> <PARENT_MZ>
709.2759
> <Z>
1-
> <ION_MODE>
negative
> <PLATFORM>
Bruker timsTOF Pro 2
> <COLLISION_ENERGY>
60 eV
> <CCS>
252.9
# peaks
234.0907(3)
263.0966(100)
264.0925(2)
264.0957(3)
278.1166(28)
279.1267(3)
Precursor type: [2M-H]-
Based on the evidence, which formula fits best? C20H21NO5
Fragment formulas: 278.1166 C18H16NO2-; 234.0907 C16H12NO-
Structural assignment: O=C(O)C1c2ccccc2CCN1C(=O)Cc1c(OC)cccc1OC
